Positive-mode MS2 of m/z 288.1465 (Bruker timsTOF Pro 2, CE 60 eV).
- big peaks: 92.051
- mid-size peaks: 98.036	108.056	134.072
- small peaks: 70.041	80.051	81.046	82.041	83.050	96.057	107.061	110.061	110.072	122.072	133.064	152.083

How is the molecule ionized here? [M+H]+. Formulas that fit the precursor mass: C14H17N5O2 (+3.5 ppm), C9H18ClN9 (+6.5 ppm), C9H17F4N5O (+8.0 ppm); 19 CHNOPSFCl formulas within 10 ppm. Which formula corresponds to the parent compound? C14H17N5O2. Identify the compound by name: 3-methyl-N-{[(2R,5S)-5-(1H-1,2,4-triazol-5-yl)oxolan-2-yl]methyl}pyridine-2-carboxamide. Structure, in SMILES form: Cc1cccnc1C(=O)NCC1CCC(c2ncn[nH]2)O1.
